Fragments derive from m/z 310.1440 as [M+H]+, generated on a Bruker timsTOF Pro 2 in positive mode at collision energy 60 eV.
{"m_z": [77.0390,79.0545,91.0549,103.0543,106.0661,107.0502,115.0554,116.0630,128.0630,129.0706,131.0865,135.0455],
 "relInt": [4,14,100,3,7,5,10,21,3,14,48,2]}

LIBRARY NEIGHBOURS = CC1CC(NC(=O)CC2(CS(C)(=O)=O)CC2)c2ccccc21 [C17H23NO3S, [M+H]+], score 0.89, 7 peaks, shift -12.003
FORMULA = C19H19NO3
FRAGMENTS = 131.0865 C10H11+, 129.0706 C10H9+, 116.0630 C9H8+, 115.0554 C9H7+, 107.0502 C7H7O+, 106.0661 C7H8N+, 91.0549 C7H7+, 79.0545 C6H7+
SMILES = O=C(NC(C(=O)O)c1ccccc1)C1CCc2ccccc2C1
